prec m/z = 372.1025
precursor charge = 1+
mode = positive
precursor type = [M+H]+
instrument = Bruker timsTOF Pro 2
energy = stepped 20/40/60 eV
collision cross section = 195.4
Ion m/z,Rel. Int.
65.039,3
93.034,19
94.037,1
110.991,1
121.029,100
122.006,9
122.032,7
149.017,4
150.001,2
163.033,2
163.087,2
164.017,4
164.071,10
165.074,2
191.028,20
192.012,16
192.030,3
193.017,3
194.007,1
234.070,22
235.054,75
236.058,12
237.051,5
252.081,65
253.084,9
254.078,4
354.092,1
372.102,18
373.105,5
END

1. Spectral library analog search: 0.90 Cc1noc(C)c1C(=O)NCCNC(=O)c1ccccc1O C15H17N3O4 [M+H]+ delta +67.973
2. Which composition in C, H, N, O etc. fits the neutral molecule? C18H17N3O4S
3. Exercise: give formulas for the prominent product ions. 252.081 C11H14N3O2S+; 235.054 C11H11N2O2S+; 234.070 C11H12N3OS+; 192.012 C9H6NO2S+; 191.028 C9H7N2OS+; 164.071 C9H10NO2+; 121.029 C7H5O2+; 93.034 C6H5O+
4. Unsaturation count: 12
5. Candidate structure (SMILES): Cc1oc(-c2cccs2)nc1C(=O)NCCNC(=O)c1ccc(O)cc1
